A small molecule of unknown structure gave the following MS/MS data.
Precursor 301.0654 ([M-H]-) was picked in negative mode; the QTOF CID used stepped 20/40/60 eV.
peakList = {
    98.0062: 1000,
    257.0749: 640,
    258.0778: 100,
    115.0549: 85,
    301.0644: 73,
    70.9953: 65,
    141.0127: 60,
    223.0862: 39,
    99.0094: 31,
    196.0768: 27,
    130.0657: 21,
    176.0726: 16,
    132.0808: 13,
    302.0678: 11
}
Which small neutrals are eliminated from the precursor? CO2 (carbon dioxide) to 257.0749
Anyone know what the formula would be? C15H14N2O3S
Resolved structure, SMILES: O=C(Cc1cncs1)NC1CC(C(=O)O)c2ccccc21
